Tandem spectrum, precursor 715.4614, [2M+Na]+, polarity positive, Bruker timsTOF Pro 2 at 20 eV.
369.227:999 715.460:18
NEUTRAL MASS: 346.2369
FORMULA: C19H30N4O2
FRAGMENTS: 369.227 C19H30N4NaO2+
